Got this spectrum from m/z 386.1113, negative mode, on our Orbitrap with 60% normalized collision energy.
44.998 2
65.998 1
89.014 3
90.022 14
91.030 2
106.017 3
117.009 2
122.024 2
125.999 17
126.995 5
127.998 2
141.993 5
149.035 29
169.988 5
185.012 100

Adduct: [M+HCOO]-
Computed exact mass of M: 341.1142
Possible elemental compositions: C16H21ClFN3S (+0.7 ppm), C11H18F3N5O2S (-0.7 ppm), C9H20F4N3O4P (+1.0 ppm), C17H11N9 (-1.9 ppm), C15H20ClN3O4 (-3.3 ppm); 30 CHNOPSFCl formulas within 5 ppm
Empirical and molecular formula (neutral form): C15H20ClN3O4
Annotate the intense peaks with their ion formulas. 185.012 C7H6ClN2O2-; 169.988 C6H3ClN2O2-; 149.035 C7H5N2O2-; 141.993 C5H3ClN2O-; 125.999 C5H3ClN2-; 90.022 C5H2N2-; 89.014 C5HN2-
Detected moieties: ester; methoxy; urea; pyridine; aryl chloride
Identify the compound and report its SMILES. COC(=O)c1ncc(NC(=O)NCC2CCCC(C)O2)cc1Cl
